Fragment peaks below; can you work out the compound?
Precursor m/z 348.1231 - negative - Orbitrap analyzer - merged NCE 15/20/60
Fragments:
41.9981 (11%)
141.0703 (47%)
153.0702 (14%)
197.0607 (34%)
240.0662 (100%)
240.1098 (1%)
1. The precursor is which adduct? [M-H]-
2. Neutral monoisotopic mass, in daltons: 349.1314
3. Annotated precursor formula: C21H18NO4-
4. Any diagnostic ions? 41.9981 = cyanate
5. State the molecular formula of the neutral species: C21H19NO4
6. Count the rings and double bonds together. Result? 13
7. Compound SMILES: O(Cc1ccccc1)C(=O)NC(Cc1ccc2ccccc2c1)C(=O)O
